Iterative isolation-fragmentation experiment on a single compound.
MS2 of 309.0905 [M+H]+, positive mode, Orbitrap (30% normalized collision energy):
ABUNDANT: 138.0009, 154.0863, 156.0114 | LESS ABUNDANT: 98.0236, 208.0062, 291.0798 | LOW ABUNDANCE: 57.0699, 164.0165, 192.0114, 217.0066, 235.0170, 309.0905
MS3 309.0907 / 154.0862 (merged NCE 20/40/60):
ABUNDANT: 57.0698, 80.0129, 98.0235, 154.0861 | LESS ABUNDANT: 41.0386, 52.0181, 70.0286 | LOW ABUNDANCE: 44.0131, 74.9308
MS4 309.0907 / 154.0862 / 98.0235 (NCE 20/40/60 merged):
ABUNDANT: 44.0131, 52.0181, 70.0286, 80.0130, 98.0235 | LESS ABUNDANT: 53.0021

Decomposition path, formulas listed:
C14H17N2O4S+, minus C6H5NO2S gives C8H12NO2+, minus C4H8 gives C4H4NO2+
{"formula": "C14H16N2O4S", "smiles": "CCCCN1C(=O)CC(Sc2ncccc2C(=O)O)C1=O", "name": "2-[(1-butyl-2,5-dioxo-3-pyrrolidinyl)sulfanyl]nicotinic acid"}
